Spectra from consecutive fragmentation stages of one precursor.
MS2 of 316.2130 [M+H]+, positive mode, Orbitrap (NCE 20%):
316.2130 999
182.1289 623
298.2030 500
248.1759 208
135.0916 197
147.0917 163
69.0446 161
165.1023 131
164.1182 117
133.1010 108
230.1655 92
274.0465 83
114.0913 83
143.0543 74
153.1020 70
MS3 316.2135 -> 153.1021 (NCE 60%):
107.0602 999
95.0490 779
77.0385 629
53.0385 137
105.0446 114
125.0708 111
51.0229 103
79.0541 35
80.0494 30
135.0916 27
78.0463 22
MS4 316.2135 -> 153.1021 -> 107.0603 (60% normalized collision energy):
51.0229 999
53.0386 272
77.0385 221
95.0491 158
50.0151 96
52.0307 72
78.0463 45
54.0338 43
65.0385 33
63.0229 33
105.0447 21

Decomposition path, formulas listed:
C17H26N5O+ -(C9H13N3)-> C8H13N2O+ -(C2H6O)-> C6H7N2+
Formula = C17H25N5O
Smiles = c1ccnn1CC1CC(O)C(NCc2cc(C3CCC3)[nH]n2)C1
Name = rac-(1R,2R)-2-{[(5-cyclobutyl-1H-pyrazol-3-yl)methyl]amino}-4-[(1H-pyrazol-1-yl)methyl]cyclopentan-1-ol
